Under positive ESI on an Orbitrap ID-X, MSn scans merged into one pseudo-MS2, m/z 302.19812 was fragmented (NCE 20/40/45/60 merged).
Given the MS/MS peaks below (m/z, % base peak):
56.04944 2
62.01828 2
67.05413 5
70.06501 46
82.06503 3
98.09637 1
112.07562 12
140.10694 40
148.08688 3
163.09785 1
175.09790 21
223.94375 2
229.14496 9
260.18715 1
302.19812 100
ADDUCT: [M+H]+
CANDIDATE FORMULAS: C8H25ClFN9 (+1.0 ppm), C16H23N5O (+1.9 ppm), C16H31NS2 (+3.5 ppm), C14H28N3O2P (-3.6 ppm); 6 CHNOPSFCl formulas within 5 ppm
FORMULA: C16H23N5O
FRAGMENTS: 229.14496 C13H17N4+, 175.09790 C9H11N4+, 148.08688 C8H10N3+, 140.10694 C8H14NO+, 112.07562 C6H10NO+, 70.06501 C4H8N+, 67.05413 C5H7+
NAME: N-(1-{2,5-dimethylpyrazolo[1,5-a]pyrimidin-7-yl}piperidin-4-yl)-N-methylacetamide
SMILES: CC(=O)N(C)C1CCN(c2cc(C)nc3cc(C)nn23)CC1
